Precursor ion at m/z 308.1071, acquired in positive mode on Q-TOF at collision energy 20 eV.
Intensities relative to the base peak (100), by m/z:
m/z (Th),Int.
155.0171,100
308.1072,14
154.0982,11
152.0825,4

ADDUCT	[M+H]+
FORMULA	C14H17N3O3S
SMILES	Cc1nc(C2CCN(Cc3cc(C(=O)O)sc3C)C2)no1
